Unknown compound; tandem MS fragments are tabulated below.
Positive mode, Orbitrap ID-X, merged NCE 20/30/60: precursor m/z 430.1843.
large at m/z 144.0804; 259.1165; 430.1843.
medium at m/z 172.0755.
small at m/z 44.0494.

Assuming [M+H]+, what neutral mass results? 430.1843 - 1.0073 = 429.1770 Da.
Formula: C22H22F3N5O, -1.4 ppm, RDBE 13 (one of 65 candidates at 5 ppm).
Explained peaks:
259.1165 C11H14F3N4+, loss of C11H9NO
172.0755 C11H10NO+, loss of C11H13F3N4
144.0804 C10H10N+, loss of C12H13F3N4O
Fragments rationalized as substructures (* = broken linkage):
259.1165 *N1CC2CN(c3nccc(C(F)(F)F)n3)CC2C1
172.0755 *C(=O)Cc1cn(C)c2ccccc12
144.0804 *Cc1cn(C)c2ccccc12
What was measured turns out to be c1(CC(=O)N2CC3CN(c4nccc(C(F)(F)F)n4)CC3C2)cn(C)c2ccccc12, i.e. C22H22F3N5O.
Configuration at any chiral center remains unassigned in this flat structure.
